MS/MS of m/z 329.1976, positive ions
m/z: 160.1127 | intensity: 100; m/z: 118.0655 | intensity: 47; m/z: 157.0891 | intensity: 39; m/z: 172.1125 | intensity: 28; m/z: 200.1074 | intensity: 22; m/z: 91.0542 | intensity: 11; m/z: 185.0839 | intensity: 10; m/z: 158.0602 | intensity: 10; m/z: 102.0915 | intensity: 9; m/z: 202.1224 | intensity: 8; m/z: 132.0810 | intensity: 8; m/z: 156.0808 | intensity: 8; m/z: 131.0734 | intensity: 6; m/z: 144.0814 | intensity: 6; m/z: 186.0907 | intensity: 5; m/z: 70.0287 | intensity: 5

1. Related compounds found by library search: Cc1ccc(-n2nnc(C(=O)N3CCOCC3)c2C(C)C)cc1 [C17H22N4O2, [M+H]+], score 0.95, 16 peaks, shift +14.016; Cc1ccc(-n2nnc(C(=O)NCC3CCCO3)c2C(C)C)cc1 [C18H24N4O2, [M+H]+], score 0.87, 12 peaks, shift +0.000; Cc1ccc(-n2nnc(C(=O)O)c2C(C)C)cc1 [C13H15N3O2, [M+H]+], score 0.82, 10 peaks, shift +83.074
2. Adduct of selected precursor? [M+H]+
3. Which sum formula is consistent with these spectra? C18H24N4O2
4. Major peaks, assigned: 185.0839 C10H9N4+; 102.0915 C5H12NO+; 91.0542 C7H7+; 70.0287 C3H4NO+
5. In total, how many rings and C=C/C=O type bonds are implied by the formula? 9
6. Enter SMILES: N1(C(=O)c2nnn(-c3ccc(C)cc3)c2C(C)C)CCOC(C)C1
7. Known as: 2-methyl-4-[1-(4-methylphenyl)-5-(propan-2-yl)-1H-1,2,3-triazole-4-carbonyl]morpholine
8. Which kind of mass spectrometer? Bruker timsTOF Pro 2
9. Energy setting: 40 eV
10. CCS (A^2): 181.8
